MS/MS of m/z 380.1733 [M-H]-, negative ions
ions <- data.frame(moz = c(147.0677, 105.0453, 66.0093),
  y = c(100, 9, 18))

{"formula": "C20H23N5O3", "smiles": "Cc1ccc(CNC(=O)c2nc3nc(C)cc(C)n3n2)c(OC2CCOC2)c1", "instrument": "Bruker timsTOF Pro 2", "collision_energy": "40 eV", "ccs": "197.9"}
